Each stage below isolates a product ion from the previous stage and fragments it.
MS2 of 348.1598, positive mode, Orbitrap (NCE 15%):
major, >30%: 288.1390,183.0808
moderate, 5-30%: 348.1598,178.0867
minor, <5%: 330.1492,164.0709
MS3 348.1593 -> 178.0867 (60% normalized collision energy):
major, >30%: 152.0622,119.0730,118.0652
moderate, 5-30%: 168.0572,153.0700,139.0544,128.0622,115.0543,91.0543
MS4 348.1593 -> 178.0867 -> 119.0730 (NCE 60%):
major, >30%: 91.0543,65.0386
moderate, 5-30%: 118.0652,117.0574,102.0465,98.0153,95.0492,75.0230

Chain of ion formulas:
C22H22NO3+ -(C12H10O)-> C10H12NO2+ -(C2H3O2)-> C8H9N+
Ionized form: [M+H]+. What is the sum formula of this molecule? C22H21NO3. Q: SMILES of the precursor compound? c1(Oc2ccccc2)cccc(CNc2ccc(CCC(=O)O)cc2)c1.
